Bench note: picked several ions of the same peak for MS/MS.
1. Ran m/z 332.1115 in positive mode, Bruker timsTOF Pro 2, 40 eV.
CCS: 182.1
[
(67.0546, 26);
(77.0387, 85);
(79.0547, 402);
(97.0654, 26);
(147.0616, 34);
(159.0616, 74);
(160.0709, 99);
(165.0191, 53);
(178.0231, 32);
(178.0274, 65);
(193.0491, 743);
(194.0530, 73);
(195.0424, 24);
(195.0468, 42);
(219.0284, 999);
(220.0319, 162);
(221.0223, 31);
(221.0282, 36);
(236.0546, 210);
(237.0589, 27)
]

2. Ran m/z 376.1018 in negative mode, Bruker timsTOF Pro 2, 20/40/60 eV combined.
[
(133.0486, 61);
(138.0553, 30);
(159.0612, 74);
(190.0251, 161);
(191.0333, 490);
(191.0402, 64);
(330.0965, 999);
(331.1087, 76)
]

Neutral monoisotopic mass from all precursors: 331.1042 from 332.1115 as [M+H]+; 331.1036 from 376.1018 as [M+HCOO]-.
What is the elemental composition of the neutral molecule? C18H18FNO2S
Fragment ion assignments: from the [M+H]+ precursor, 236.0546 C12H11FNOS+, 219.0284 C12H8FOS+, 193.0491 C11H10FS+, 79.0547 C6H7+, 77.0387 C6H5+
Canonical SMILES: Cc1sc(C(=O)NC2C=CC(CO)C2)cc1-c1ccc(F)cc1
Proposed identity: 4-(4-fluorophenyl)-N-[(1S,4R)-4-(hydroxymethyl)cyclopent-2-en-1-yl]-5-methylthiophene-2-carboxamide
